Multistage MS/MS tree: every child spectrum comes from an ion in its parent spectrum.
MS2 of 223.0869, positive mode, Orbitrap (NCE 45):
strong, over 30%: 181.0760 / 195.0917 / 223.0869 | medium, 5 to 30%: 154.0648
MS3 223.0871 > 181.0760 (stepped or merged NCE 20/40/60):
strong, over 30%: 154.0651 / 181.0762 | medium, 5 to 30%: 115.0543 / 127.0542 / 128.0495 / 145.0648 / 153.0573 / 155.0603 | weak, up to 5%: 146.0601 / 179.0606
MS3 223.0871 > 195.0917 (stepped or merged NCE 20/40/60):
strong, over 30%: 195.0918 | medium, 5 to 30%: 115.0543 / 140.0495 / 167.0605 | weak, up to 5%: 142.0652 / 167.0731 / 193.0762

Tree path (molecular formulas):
C14H11N2O+ -(C2H2O)-> C12H9N2+
C14H11N2O+ -(CO)-> C13H11N2+
{"adduct": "[M+H-H2O]+", "formula": "C14H12N2O2", "np_class": "Alkaloids; Tryptophan alkaloids", "smiles": "O=C(O)CCc1nccc2c1[nH]c1ccccc12", "name": "3-(9H-pyrido(3,4-b)indol-1-yl)propanoic acid"}
